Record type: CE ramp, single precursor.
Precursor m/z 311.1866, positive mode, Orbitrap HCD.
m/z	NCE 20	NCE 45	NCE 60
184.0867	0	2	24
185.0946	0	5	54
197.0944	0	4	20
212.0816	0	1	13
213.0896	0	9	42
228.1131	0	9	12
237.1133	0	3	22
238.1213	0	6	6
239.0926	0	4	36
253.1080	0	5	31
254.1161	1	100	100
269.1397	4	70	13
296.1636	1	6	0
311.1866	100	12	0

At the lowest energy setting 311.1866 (C18H23N4O+) is the base peak; at the highest, 254.1161 (C14H14N4O+) is.
Question: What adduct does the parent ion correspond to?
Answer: [M+H]+
Question: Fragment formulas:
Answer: 269.1397 C15H17N4O+, 254.1161 C14H14N4O+, 253.1080 C14H13N4O+, 237.1133 C14H13N4+, 185.0946 C11H11N3+, 184.0867 C11H10N3+
Question: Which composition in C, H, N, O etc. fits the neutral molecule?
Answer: C18H22N4O
Question: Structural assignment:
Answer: COc1ccccc1-c1c(C)nn2c(NC(C)C)cc(C)nc12
